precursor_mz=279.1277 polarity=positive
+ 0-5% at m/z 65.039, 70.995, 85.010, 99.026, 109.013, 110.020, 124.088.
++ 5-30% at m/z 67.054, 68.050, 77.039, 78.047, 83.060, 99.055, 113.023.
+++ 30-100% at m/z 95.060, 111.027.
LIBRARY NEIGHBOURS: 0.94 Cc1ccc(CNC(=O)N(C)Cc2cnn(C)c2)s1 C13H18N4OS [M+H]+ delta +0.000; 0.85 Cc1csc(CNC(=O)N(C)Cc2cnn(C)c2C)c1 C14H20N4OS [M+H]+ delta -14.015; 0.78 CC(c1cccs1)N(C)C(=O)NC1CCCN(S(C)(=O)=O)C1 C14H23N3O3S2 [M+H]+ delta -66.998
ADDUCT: [M+H]+
FORMULA: C13H18N4OS
SMILES: Cc1ccsc1CNC(=O)N(C)Cc1cnn(C)c1
INSTRUMENT: Bruker timsTOF Pro 2
COLLISION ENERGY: 60 eV
CCS: 167.4
